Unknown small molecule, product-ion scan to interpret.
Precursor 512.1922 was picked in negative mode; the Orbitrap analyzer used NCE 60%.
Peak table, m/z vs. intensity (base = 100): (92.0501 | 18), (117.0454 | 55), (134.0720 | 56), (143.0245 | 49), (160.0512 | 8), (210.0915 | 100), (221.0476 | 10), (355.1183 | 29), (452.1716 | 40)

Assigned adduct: [M-H]-. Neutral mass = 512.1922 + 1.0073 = 513.1995 Da.
We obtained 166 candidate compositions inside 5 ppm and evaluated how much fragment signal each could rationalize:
C27H30F2N3O3P +0.4 ppm, 100%
C22H36N5O3PS2 -0.5 ppm, 100%
C21H32FN7O3S2 +0.5 ppm, 100%
C28H27N5O5 -3.4 ppm, 100%
Equal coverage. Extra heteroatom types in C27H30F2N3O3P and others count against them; C28H27N5O5 stands (-3.4 ppm, RDBE 18).
Subformula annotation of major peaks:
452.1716 C26H22N5O3-, loss of C2H4O2
355.1183 C21H15N4O2-, loss of C7H11NO3
210.0915 C14H12NO-, loss of C14H14N4O4
160.0512 C8H6N3O-, loss of C20H20N2O4
143.0245 C8H3N2O-, loss of C20H23N3O4
134.0720 C7H8N3-, loss of C21H18N2O5
117.0454 C7H5N2-, loss of C21H21N3O5
92.0501 C6H6N-, loss of C22H20N4O5
Conclusion: Avoralstat, C28H27N5O5, C=Cc1cc(C(=O)Nc2ccc(C(=N)N)cc2)c(-c2ccc(C(=O)NCC3CC3)nc2C(=O)O)cc1OC.
Q: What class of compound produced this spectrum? Anilides
